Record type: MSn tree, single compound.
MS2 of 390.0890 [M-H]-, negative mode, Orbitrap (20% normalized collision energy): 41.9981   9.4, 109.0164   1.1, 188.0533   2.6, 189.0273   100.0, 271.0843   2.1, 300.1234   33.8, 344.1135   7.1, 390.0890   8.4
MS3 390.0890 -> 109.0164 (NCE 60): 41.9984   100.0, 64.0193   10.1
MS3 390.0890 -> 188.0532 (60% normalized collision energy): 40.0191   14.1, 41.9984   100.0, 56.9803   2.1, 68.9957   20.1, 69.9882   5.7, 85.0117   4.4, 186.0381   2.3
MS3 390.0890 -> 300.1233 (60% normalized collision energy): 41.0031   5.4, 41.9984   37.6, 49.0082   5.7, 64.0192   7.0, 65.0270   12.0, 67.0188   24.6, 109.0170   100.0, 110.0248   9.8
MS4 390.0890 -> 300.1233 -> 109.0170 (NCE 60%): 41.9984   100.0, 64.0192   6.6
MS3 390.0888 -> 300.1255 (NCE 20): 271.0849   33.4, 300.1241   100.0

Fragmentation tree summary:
C19H15F3N3OS- -(C8H5F3N2O)-> C11H10NS-
{"formula": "C19H16F3N3OS", "smiles": "Cc1sc(CCNC(=O)c2ccc(C(F)(F)F)nc2)nc1-c1ccccc1"}
